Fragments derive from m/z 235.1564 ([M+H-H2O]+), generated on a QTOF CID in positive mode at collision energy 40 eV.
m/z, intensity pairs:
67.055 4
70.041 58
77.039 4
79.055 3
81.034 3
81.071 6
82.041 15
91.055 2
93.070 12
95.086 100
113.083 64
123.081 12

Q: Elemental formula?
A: C12H20N4O2
Q: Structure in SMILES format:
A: CN(Cc1nnc[nH]1)C(=O)CC1(O)CCCCC1
